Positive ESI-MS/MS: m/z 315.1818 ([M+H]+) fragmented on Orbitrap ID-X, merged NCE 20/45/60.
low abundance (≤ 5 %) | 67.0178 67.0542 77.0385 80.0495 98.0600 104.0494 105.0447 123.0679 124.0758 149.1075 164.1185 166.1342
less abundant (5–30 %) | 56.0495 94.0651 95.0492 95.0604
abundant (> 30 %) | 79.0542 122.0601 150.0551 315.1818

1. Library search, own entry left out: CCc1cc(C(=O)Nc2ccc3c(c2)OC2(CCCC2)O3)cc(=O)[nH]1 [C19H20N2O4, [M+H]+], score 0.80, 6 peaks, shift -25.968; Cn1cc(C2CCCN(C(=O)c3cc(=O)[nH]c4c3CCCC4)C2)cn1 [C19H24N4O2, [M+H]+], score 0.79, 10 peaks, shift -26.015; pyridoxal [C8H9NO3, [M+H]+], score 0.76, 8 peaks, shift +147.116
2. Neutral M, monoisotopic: 314.1743
3. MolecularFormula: C17H22N4O2
4. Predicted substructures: amide; pyridine; pyrrolidine; pyrazole
5. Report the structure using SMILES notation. CCc1cc(C(=O)N2CCC(Cc3cnn(C)c3)C2)cc(=O)[nH]1
